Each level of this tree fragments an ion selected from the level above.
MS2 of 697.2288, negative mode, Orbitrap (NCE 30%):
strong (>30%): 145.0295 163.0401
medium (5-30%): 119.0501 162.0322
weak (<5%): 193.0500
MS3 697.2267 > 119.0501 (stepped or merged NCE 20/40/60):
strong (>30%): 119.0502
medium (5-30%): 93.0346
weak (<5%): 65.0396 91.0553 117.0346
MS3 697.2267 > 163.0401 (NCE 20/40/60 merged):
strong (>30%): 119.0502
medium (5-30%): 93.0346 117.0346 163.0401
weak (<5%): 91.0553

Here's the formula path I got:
C39H37O12- -(C31H30O11)-> C8H7O-
C39H37O12- -(C30H30O9)-> C9H7O3-
Ionization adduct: [M-H]-
So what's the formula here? C39H38O12
Structural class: Lignans, neolignans and related compounds
Name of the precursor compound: Dadahol A
Proposed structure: COc1cc(C(O)C(COC(=O)C=Cc2ccc(O)cc2)Oc2c(OC)cc(C=CCOC(=O)C=Cc3ccc(O)cc3)cc2OC)ccc1O
